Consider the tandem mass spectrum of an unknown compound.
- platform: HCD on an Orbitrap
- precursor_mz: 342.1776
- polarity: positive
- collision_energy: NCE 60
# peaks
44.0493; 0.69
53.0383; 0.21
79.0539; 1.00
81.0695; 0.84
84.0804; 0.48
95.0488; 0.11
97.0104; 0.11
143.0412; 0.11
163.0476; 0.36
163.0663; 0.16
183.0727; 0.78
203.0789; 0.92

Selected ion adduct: [M+H]+. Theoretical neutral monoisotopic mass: 341.1715. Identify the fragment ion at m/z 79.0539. C6H7+. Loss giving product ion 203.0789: C8H13NO. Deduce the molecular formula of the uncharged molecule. C17H22F3N3O. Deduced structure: C#CCCCCC(=O)N(C)CC1CCc2nc(C(F)(F)F)cn2C1.
